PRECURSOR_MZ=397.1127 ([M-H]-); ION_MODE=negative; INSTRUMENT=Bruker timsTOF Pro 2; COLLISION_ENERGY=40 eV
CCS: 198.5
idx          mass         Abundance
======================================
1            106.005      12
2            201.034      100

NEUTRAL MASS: 398.1213
FORMULA: C20H19FN4O2S
GROUPS: tertiary amine; nitrile; benzene ring; morpholine; thiophene; aryl fluoride
SMILES: N#Cc1nc(-c2ccc(F)cc2)oc1NCC(c1cccs1)N1CCOCC1
